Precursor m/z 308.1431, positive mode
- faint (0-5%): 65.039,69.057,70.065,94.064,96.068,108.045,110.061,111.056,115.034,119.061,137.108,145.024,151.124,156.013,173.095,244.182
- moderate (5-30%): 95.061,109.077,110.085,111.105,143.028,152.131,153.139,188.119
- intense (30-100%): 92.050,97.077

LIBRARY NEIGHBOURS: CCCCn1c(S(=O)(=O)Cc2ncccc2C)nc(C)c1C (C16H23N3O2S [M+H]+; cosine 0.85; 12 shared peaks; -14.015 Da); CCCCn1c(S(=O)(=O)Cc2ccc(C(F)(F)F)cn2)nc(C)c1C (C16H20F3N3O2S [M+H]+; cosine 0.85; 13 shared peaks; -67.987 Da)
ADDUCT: [M+H]+
FORMULA: C15H21N3O2S
SMILES: Cc1nc(S(=O)(=O)Cc2ccccn2)n(CC(C)C)c1C
NAME: 2-({[4,5-dimethyl-1-(2-methylpropyl)-1H-imidazol-2-yl]sulfonyl}methyl)pyridine
INSTRUMENT: Bruker timsTOF Pro 2
COLLISION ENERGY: 40 eV
CCS: 166.9
